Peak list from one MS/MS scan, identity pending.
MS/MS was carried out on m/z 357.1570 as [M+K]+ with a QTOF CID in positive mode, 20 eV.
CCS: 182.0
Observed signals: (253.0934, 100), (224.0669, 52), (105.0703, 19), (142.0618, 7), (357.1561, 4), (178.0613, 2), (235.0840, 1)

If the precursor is [M+K]+, then M = 357.1570 - 38.9632 = 318.1938 Da.
17 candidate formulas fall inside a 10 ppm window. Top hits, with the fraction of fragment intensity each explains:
C16H28F2N2S -0.9 ppm, 99%
C18H26N2O3 -1.6 ppm, 100%
C12H27N6O2P +1.7 ppm, 99%
C11H23FN8O2 +3.3 ppm, 100%
C16H25F3N2O +6.1 ppm, 100%
Fragment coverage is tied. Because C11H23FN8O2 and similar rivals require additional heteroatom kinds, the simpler C18H26N2O3 is chosen (-1.6 ppm; RDBE 7).
Explaining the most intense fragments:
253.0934 C10H18KN2O3+, loss of C8H8
224.0669 C9H15KNO3+, loss of C9H11N
142.0618 C5H13KNO+, loss of C13H13NO2
105.0703 C8H9+, loss of C10H17KN2O3
Matched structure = N-[(1-hydroxycycloheptyl)methyl]-2-(phenylformamido)propanamide, C18H26N2O3, CC(NC(=O)c1ccccc1)C(=O)NCC1(O)CCCCCC1
Stereochemical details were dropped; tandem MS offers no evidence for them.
